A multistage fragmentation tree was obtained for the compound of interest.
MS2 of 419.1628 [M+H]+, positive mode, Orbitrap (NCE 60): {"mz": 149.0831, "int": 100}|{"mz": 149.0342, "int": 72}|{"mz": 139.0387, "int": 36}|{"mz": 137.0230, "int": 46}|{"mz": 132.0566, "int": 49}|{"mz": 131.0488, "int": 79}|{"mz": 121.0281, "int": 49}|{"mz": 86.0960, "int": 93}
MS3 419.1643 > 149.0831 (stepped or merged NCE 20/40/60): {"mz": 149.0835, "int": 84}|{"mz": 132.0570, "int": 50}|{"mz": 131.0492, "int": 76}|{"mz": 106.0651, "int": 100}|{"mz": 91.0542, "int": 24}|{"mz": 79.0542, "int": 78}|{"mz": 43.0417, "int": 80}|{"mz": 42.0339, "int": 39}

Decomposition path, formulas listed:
C21H27N2O5S+ -(C12H16NO4S)-> C9H11NO+
Q: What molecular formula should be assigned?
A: C21H26N2O5S
Q: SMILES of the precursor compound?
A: COc1ccccc1C(CNS(=O)(=O)c1ccc2c(c1)OCO2)N1CCCCC1
